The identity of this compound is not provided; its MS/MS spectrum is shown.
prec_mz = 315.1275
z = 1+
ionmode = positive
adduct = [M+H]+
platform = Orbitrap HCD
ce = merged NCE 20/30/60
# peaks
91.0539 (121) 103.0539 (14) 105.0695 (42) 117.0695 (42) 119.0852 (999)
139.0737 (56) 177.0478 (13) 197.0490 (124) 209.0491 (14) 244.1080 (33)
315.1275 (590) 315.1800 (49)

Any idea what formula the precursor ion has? C16H19N4OS+. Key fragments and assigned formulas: 197.0490 C7H9N4OS+; 119.0852 C9H11+; 117.0695 C9H9+; 105.0695 C8H9+; 91.0539 C7H7+. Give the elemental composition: C16H18N4OS. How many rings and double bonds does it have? 10. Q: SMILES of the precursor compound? Cc1c(C)c(=O)nc2[nH]nc(SCc3cc(C)ccc3C)n12.
